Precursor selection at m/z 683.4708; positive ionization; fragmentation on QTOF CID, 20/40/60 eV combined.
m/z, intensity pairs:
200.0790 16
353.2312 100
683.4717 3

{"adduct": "[2M+Na]+", "formula": "C19H30N4O", "fragments": "353.2312 C19H30N4NaO+, 200.0790 C9H11N3NaO+", "smiles": "O=C(NCc1cn2c(n1)CCCC2)N(CC1CC1)C1CCCCC1"}
